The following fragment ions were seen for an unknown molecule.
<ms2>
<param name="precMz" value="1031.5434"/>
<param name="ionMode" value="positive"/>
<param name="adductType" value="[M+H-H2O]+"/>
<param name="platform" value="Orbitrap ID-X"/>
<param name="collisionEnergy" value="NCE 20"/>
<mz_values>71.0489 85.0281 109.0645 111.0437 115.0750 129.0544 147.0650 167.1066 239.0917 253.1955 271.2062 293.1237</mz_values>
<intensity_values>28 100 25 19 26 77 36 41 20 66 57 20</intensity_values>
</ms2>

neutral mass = 1048.5454
precursor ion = C51H83O21+
fragments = 293.1237 C12H21O8+; 239.0917 C12H15O5+; 147.0650 C6H11O4+; 129.0544 C6H9O3+; 111.0437 C6H7O2+; 85.0281 C4H5O2+; 71.0489 C4H7O+
formula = C51H84O22
rdbe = 10
class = Steroidal glycosides
np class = Terpenoids; Steroids
groups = alcohol, glycoside, steroid-type tetracycle
name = Protodioscin
smiles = CC(CCC1(O)OC2CC3C4CC=C5CC(OC6OC(CO)C(OC7OC(C)C(O)C(O)C7O)C(O)C6OC6OC(C)C(O)C(O)C6O)CCC5(C)C4CCC3(C)C2C1C)COC1OC(CO)C(O)C(O)C1O
